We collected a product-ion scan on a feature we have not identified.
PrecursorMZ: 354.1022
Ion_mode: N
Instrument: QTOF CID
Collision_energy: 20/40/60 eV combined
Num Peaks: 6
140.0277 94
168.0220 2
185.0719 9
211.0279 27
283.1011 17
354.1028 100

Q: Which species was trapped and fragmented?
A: [M-H]-
Q: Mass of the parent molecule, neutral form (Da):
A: 355.1088
Q: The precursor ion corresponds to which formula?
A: C19H17ClN3O2-
Q: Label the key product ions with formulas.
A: 211.0279 C9H8ClN2O2-, 185.0719 C11H9N2O-, 140.0277 C7H7ClN-
Q: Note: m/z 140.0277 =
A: C7H7ClN-
Q: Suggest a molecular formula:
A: C19H18ClN3O2
Q: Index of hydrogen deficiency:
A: 12
Q: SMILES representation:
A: Cc1ccc(NC(=O)C(=O)NCCc2c[nH]c3ccccc23)cc1Cl
